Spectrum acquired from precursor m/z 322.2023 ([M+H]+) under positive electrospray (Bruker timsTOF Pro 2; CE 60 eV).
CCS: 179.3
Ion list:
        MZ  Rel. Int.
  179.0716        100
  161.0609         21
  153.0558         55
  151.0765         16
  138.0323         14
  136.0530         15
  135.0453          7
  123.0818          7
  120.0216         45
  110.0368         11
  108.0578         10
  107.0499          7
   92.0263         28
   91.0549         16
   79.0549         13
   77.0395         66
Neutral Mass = 321.1940
Precursor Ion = C18H28NO4+
Fragments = 179.0716 C10H11O3+, 153.0558 C8H9O3+, 77.0395 C6H5+
Diagnostic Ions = 91.0549 = benzyl/tropylium, 77.0395 = phenyl
Formula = C18H27NO4
Rdbe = 6
Smiles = COc1cc(CN(CCO)C2CCCCC2)cc2c1OCCO2
